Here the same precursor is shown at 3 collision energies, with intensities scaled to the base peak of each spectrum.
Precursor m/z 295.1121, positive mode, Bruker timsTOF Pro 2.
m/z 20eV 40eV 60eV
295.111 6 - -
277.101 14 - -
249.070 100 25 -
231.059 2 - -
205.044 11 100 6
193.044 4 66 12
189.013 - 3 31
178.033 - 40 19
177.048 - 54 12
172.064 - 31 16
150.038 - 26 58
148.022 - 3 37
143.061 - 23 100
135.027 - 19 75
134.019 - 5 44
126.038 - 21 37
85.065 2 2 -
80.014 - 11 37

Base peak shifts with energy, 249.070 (C12H13N2O2S+) first, then 143.061 (C9H7N2+) at the top of the ramp.
adduct	[M+H]+
fragments	277.101 C14H17N2O2S+; 249.070 C12H13N2O2S+; 205.044 C10H9N2OS+; 193.044 C9H9N2OS+; 189.013 C9H5N2OS+; 177.048 C9H9N2S+; 143.061 C9H7N2+; 80.014 C4H2NO+
formula	C14H18N2O3S
smiles	CCOCC(O)Cn1nc(-c2ccc(C)s2)ccc1=O
